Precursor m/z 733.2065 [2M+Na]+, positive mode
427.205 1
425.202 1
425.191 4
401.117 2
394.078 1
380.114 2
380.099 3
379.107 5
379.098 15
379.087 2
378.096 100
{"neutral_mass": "355.1090", "formula": "C16H21NO6S", "instrument": "Bruker timsTOF Pro 2", "collision_energy": "20 eV", "ccs": "263.1"}
